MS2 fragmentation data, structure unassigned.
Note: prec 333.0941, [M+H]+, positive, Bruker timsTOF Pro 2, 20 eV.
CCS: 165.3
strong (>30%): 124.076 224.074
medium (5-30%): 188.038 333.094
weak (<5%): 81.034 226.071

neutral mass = 332.0864
precursor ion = C13H21N2O4S2+
formula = C13H20N2O4S2
rdbe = 5
name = N,N-dimethyl-5-{[(2-oxoazepan-3-yl)sulfanyl]methyl}furan-2-sulfonamide
smiles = CN(C)S(=O)(=O)c1ccc(CSC2CCCCNC2=O)o1
